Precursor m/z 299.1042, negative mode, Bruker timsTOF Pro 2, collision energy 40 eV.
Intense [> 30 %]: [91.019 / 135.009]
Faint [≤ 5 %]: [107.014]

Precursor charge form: [M-H]-
Neutral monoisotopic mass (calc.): 300.1110
Candidate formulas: C16H16N2O4 (+1.6 ppm), C10H22Cl2N4O2 (-1.7 ppm), C8H21ClN6O2S (-6.8 ppm); 43 CHNOPSFCl formulas within 10 ppm
Elemental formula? C16H16N2O4
Inferred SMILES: CCNC(=O)c1cccc(NC(=O)c2c(O)cccc2O)c1
